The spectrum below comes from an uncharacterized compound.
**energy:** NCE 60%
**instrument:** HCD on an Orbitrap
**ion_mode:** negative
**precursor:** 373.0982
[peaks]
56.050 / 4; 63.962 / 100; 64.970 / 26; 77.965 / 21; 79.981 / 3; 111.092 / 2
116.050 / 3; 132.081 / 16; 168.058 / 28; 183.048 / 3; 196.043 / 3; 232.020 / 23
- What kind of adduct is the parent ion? [M-H]-
- Mass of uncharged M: 374.1067
- Can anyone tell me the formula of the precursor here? C16H22ClN2O4S-
- Fragment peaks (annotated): 232.020 C9H11ClNO2S-, 64.970 HO2S-, 63.962 O2S-
- Interpret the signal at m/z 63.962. O2S-
- Neutral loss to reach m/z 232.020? C7H11NO2
- Determine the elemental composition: C16H23ClN2O4S
- Double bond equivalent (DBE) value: 6
- Which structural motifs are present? carboxylic acid; tertiary amine; sulfonamide; benzene ring; piperidine; aryl chloride
- Identify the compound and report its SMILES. CC(C)c1ccc(Cl)c(S(=O)(=O)NC2CCN(CC(=O)O)CC2)c1
